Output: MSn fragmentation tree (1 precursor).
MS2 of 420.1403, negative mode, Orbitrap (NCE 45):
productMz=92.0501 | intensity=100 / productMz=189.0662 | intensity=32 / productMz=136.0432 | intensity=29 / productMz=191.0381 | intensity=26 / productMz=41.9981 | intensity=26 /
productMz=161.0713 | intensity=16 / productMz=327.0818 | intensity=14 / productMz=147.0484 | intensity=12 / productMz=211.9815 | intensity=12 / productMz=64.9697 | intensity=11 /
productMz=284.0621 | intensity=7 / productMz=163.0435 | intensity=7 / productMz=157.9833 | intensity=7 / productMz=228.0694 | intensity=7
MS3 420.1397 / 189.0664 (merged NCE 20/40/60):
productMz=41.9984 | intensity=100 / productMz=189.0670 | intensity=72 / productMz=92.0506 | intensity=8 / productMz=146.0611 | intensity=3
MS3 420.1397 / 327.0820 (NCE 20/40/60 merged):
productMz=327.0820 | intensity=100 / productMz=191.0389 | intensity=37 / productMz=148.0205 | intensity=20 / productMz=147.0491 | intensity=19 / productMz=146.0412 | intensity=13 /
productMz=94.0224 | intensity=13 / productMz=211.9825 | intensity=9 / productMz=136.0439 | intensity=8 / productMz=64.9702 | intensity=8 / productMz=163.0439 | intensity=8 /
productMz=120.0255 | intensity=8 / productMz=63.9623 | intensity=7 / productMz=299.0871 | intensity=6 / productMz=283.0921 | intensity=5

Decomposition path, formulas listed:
C20H23FN3O4S-, minus C10H14FNO2S gives C10H9N2O2-
C20H23FN3O4S-, minus C6H7N gives C14H16FN2O4S-
ADDUCT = [M-H]-
FORMULA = C20H24FN3O4S
SMILES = CCN(CC)S(=O)(=O)c1cc(C(=O)NC(C)C(=O)Nc2ccccc2)ccc1F
